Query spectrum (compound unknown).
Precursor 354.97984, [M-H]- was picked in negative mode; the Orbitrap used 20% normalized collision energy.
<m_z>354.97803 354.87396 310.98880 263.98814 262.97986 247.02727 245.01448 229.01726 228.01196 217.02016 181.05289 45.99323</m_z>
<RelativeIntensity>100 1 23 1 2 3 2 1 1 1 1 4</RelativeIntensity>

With [M-H]- as the ion type, we get M = 354.97984 + 1.0073 = 355.9871.
Of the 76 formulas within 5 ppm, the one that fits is C13H9ClN2O6S (+0.4 ppm, RDBE 10).
Major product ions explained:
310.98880 C12H8ClN2O4S-, loss of carbon dioxide (CO2)
45.99323 NO2-, loss of C13H8ClNO4S
We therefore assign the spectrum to OC(=O)c1ccccc1NS(=O)(=O)c1ccc(Cl)c([N+](=O)[O-])c1, a compound of formula C13H9ClN2O6S.
What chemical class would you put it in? Sulfanilides
